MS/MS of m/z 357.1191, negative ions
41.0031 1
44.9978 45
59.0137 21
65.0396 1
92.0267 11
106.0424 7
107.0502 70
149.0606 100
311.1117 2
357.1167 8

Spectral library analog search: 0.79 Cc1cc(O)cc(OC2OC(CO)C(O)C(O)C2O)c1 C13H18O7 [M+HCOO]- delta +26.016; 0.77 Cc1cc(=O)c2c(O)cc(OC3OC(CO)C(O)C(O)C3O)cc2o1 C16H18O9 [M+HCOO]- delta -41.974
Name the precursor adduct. [M+HCOO]-
Neutral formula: C15H20O7
Fragment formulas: 149.0606 C9H9O2-; 107.0502 C7H7O-; 44.9978 CHO2-
Class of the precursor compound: Organic oxygen compounds > Organooxygen compounds > Carbohydrates and carbohydrate conjugates
Functional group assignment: ketone, alcohol, glycoside, benzene ring
Which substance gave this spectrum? Juniperoside III
In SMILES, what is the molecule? CC(=O)c1c(C)cccc1OC1OC(CO)C(O)C(O)C1O
Instrument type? Orbitrap ID-X, MSn scans merged into one pseudo-MS2
Which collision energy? stepped or merged NCE 15/20/40/60
